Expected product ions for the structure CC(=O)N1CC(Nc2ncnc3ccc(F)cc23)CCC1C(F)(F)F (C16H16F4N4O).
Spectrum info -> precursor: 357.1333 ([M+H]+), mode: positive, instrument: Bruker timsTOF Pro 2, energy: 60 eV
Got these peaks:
# large [over 30%]
152.0686 / 164.0623
# medium [5 to 30%]
85.0447 / 98.0215 / 105.0514 / 110.0209 / 124.0369 / 132.0621 / 147.0357
# small [up to 5%]
77.0197 / 91.0357 / 112.0562
CCS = 181.2
